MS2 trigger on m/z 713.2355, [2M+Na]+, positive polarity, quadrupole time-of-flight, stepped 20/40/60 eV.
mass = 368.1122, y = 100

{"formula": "C19H15N5O2", "fragments": "368.1122 C19H15N5NaO2+"}
